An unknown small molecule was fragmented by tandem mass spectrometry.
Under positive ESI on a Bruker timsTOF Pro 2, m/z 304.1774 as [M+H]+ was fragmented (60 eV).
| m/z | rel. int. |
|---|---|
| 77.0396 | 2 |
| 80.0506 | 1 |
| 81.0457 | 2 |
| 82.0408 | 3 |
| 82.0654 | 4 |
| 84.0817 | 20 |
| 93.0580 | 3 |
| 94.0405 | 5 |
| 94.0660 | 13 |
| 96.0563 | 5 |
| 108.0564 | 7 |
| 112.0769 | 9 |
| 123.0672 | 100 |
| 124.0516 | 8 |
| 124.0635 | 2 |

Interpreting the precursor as [M+H]+ gives M = 304.1774 - 1.0073, i.e. 303.1701 Da.
Against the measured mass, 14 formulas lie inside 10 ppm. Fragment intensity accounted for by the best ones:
C12H22FN5O3 -1.8 ppm, 100%
C15H21N5O2 +2.0 ppm, 100%
C13H26N3O3P -3.5 ppm, 100%
Tied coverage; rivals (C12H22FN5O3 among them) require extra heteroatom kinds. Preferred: C15H21N5O2, +2.0 ppm, RDBE 8.
Can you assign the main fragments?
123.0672 C5H7N4+, loss of C10H15NO2
112.0769 C6H10NO+, loss of C9H12N4O
94.0660 C6H8N+, loss of C9H14N4O2
84.0817 C5H10N+, loss of C10H12N4O2; tetrahydropyridinium (piperidine type)
82.0654 C5H8N+, loss of C10H14N4O2
What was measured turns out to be CC(C)C(=O)N1CCC(c2nc(-c3nccn3C)no2)CC1, i.e. C15H21N5O2.
